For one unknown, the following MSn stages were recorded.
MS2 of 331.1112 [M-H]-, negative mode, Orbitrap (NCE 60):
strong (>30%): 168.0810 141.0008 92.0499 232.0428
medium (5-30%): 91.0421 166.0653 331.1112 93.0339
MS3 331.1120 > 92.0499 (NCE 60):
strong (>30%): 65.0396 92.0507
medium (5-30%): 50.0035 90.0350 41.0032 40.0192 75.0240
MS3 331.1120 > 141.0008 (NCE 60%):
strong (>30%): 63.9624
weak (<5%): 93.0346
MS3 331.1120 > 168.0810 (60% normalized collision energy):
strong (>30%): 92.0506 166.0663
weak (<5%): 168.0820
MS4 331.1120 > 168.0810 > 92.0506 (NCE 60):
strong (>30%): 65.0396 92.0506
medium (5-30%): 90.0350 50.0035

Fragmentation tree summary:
C17H19N2O3S- -(C11H13NO3S)-> C6H6N-
C17H19N2O3S- -(C11H14N2O)-> C6H5O2S-
Formula: C17H20N2O3S
Smiles: CCC(C)NC(=O)c1ccccc1NS(=O)(=O)c1ccccc1
